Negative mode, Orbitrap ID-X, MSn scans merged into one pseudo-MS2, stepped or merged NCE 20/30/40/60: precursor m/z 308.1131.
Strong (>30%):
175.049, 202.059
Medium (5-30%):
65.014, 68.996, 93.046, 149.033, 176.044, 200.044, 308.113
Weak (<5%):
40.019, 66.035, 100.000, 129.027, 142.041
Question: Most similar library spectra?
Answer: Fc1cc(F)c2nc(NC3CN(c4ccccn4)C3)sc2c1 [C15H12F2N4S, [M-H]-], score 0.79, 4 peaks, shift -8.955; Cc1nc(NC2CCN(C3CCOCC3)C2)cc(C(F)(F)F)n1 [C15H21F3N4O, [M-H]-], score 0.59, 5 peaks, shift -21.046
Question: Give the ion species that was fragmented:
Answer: [M-H]-
Question: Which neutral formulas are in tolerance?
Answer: C9H20N5O5P (+0.6 ppm), C14H14F3N5 (+0.8 ppm), C10H19F4NO5 (+1.4 ppm), C15H19NO6 (-2.8 ppm), C11H16ClN9 (-4.3 ppm); 11 CHNOPSFCl formulas within 5 ppm
Question: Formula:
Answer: C14H14F3N5
Question: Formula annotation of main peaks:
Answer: 202.059 C8H7F3N3-, 200.044 C8H5F3N3-, 176.044 C6H5F3N3-, 175.049 C7H6F3N2-, 149.033 C5H4F3N2-, 142.041 C8H4N3-, 93.046 C5H5N2-, 68.996 CF3-
Question: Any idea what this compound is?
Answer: 2-methyl-N-[1-(pyridin-2-yl)azetidin-3-yl]-6-(trifluoromethyl)pyrimidin-4-amine
Question: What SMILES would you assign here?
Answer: Cc1nc(NC2CN(c3ccccn3)C2)cc(C(F)(F)F)n1
